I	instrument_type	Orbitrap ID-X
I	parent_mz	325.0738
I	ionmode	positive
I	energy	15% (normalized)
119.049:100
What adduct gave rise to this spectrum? [M+H]+
Give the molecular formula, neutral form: C18H13ClN2O2
Proposed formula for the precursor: C18H14ClN2O2+
Proposed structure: Cc1ccc(C(=O)Oc2cc(Cl)nnc2-c2ccccc2)cc1
